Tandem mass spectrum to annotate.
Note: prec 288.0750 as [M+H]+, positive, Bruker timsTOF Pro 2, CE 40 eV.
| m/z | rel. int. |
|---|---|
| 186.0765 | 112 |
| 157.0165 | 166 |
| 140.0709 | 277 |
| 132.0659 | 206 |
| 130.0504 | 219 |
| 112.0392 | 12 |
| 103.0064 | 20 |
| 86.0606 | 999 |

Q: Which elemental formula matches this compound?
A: C11H14ClN3O4
Q: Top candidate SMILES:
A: O=C(O)C1COCCN1C(=O)CCn1cc(Cl)cn1
